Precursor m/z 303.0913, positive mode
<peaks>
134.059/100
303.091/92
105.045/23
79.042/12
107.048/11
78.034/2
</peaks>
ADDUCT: [M+H]+
FORMULA: C14H14N4O2S
GROUPS: aniline nitrogen, sulfonamide, benzene ring
SMILES: CCc1ccc(S(=O)(=O)Nc2ccc3[nH]nnc3c2)cc1
INSTRUMENT: Bruker timsTOF Pro 2
COLLISION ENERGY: stepped 20/40/60 eV
CCS: 177.6
